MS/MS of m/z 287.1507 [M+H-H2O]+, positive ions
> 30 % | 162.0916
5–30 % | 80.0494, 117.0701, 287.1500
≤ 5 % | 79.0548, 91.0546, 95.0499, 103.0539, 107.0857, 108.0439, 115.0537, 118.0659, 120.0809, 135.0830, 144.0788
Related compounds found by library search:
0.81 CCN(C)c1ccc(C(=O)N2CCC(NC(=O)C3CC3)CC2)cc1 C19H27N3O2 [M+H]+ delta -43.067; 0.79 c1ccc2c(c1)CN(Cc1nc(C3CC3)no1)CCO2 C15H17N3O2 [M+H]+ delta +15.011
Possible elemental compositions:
C15H20N4O3 (+1.5 ppm), C10H23F3N4OS (-1.6 ppm), C12H24ClF3N2O (+3.5 ppm), C13H19F3N4O (+9.5 ppm); 20 CHNOPSFCl formulas within 10 ppm
So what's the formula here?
C15H20N4O3
Main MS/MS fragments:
162.0916 C10H12NO+; 95.0499 C6H7O+; 80.0494 C5H6N+
Structural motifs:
amide, alcohol, tertiary amine, pyrrolidine, furan, pyrazole
Suggested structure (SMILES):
CC(=O)Nc1ccn(C2CCN(Cc3ccc(CO)o3)C2)n1
Instrument:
Bruker timsTOF Pro 2
Which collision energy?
20/40/60 eV combined
CCS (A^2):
161.6
